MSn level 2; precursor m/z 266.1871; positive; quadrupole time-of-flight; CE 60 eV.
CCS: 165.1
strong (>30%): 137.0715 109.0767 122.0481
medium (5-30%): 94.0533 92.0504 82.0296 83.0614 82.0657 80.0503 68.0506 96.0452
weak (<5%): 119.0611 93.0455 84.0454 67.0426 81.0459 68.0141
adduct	[M+H]+
formula	C14H23N3O2
smiles	CCc1nn(C)cc1C(=O)N1CCC(C)(OC)CC1
